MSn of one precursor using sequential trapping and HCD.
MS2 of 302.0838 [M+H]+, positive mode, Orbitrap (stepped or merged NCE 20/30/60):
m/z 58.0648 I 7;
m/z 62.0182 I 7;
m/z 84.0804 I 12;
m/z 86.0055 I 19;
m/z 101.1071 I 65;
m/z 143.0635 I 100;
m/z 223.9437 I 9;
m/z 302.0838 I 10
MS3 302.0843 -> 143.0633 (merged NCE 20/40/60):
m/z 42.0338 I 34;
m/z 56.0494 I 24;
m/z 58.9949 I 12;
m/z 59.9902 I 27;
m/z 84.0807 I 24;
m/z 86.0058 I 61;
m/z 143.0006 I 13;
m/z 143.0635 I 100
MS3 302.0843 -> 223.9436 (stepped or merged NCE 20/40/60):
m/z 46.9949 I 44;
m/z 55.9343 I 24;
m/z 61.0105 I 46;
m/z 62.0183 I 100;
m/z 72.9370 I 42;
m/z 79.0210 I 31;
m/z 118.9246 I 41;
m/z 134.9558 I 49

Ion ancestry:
C11H17ClN5OS+ -(C5H6ClN3O)-> C6H11N2S+
- Formula: C11H16ClN5OS
- Propose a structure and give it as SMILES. C1CN(C(=S)NC(=O)c2nn(C)cc2Cl)CCN1C
